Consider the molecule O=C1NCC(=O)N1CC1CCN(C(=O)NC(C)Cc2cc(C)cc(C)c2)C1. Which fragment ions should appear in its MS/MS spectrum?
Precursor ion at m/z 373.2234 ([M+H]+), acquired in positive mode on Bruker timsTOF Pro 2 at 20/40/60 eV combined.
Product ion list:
	101.035: 8 "C3H5N2O2+"
	110.060: 7 "C6H8NO+"
	113.035: 4 "C4H5N2O2+"
	119.086: 12 "C9H11+"
	167.081: 6 "C8H11N2O2+"
	184.108: 100 "C8H14N3O2+"
	210.087: 23 "C9H12N3O3+"
	373.224: 29 "C20H29N4O3+"
